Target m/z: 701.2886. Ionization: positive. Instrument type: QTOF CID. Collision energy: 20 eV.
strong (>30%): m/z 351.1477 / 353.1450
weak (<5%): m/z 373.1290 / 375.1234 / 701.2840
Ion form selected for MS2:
[2M+H]+
Q: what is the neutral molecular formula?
C18H23ClN2O3
Fragment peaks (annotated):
351.1477 C18H24ClN2O3+
